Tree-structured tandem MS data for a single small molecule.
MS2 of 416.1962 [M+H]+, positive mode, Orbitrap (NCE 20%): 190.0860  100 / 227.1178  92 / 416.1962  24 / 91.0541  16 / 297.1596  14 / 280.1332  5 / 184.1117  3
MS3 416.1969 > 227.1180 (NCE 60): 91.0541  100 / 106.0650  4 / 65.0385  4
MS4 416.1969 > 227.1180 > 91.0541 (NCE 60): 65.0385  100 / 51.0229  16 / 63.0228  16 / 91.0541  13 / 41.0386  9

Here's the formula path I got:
C25H26N3O3+ -(C11H11NO2)-> C14H15N2O+ -(C7H8N2O)-> C7H7+
Q: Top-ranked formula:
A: C25H25N3O3
Q: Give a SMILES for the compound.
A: COc1ccc(N2CC(NC(=O)N(Cc3ccccc3)c3ccccc3)CC2=O)cc1
